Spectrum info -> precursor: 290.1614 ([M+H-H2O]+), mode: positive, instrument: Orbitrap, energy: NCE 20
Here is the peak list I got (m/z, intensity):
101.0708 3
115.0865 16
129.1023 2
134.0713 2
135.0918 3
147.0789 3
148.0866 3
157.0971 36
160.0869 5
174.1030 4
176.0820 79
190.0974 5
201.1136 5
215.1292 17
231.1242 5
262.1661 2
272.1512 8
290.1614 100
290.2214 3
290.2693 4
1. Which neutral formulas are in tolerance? C14H21N5O3 (+0.8 ppm), C12H23F2N5S (+1.5 ppm), C11H22FN5O4 (-2.9 ppm); 6 CHNOPSFCl formulas within 5 ppm
2. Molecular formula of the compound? C14H21N5O3
3. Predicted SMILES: CNC(=O)CN1CCCN(c2nccc(C)c2[N+](=O)[O-])CC1
